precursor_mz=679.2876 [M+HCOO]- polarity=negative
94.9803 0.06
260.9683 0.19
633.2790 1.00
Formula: C35H42N2O9
Fragments: 633.2790 C35H41N2O9-
Class: Alkaloids and derivatives > Yohimbine alkaloids
Np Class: Alkaloids; Tryptophan alkaloids; Yohimbine-like alkaloids
Smiles: COC(=O)C1C2CC3c4[nH]c5cc(OC)ccc5c4CCN3CC2CC(OC(=O)C=Cc2cc(OC)c(OC)c(OC)c2)C1OC
Name: rescinnamine
Main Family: Apocynaceae
Instrument: Orbitrap ID-X
Collision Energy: NCE 20
